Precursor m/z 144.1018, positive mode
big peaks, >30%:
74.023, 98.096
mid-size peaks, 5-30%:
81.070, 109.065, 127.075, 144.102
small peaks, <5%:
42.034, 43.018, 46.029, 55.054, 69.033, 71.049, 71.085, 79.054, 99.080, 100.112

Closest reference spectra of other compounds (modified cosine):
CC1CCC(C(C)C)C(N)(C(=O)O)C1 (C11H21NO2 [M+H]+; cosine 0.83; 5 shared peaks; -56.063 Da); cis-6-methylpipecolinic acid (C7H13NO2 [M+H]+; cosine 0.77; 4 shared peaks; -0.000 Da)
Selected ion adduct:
[M+H]+
Candidate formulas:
C7H13NO2 (-0.7 ppm)
Molecular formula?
C7H13NO2
Ontology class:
Carboxylic acids and derivatives
Structure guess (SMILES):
CC(C1CC1)C(N)C(=O)O
Name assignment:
C7H13NO2
Instrument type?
Orbitrap ID-X
Energy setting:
15% (normalized)
